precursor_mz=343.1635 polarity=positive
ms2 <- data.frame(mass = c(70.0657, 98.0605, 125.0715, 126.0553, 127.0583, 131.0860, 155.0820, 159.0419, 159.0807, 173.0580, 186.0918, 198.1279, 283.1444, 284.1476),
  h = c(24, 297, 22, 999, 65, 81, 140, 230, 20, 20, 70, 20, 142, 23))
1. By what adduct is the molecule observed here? [M+H]+
2. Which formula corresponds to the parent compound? C17H21F3N2O2
3. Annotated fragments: 283.1444 C17H19N2O2+; 126.0553 C6H8NO2+; 98.0605 C5H8NO+
4. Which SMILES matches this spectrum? CC(C)(CNC(=O)C1CCNC(=O)C1)c1ccc(C(F)(F)F)cc1
5. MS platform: Bruker timsTOF Pro 2
6. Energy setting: 40 eV
7. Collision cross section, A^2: 171.1
